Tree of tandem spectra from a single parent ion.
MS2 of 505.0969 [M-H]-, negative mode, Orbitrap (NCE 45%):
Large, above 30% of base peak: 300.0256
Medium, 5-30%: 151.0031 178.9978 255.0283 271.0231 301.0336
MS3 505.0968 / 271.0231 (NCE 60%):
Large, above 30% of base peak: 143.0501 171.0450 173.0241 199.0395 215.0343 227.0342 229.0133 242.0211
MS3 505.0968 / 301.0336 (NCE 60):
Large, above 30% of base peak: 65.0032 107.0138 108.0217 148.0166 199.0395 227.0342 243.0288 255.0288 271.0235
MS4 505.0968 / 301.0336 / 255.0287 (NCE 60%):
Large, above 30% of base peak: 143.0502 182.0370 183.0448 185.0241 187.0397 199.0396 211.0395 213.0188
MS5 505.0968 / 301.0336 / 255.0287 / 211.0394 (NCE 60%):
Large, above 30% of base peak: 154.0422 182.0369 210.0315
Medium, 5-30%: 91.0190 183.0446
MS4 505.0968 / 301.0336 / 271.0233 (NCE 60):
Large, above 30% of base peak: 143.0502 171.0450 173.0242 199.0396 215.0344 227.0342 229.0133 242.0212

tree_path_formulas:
C23H21O13-, minus C9H14O7 gives C14H7O6-
C23H21O13-, minus C8H12O6 gives C15H9O7-, minus CH2O2 gives C14H7O5-, minus CO2 gives C13H7O3-
C23H21O13-, minus C8H12O6 gives C15H9O7-, minus CH2O gives C14H7O6-
1. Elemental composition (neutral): C23H22O13
2. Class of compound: Flavonoid glycosides
3. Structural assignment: CC(=O)OCC1OC(Oc2c(-c3ccc(O)c(O)c3)oc3cc(O)cc(O)c3c2=O)C(O)C(O)C1O
